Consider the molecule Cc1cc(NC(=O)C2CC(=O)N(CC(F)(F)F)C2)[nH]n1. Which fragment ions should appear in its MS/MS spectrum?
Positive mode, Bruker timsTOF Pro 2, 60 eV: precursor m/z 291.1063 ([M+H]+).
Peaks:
strong (>30%): 98.072 134.072
medium (5-30%): 81.046 92.031 108.056 110.022 110.072 112.037 124.051
weak (<5%): 83.011 138.053 152.082
CCS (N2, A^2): 161.3
